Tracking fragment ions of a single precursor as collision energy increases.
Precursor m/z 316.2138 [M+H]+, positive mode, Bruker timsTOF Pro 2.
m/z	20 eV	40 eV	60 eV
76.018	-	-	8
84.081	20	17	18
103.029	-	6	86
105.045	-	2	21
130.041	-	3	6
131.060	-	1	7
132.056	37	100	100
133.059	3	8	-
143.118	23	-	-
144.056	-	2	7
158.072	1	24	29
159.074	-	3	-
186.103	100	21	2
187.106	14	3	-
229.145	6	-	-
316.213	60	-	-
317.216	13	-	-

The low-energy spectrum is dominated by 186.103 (C11H12N3+), the high-energy spectrum by 132.056 (C7H6N3+).
Q: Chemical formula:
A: C17H25N5O
Q: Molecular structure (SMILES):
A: CC(C)NC(=O)CN(C)C1CCN(c2ccc(C#N)cn2)CC1
Q: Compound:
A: 2-{[1-(5-cyanopyridin-2-yl)piperidin-4-yl](methyl)amino}-N-(propan-2-yl)acetamide
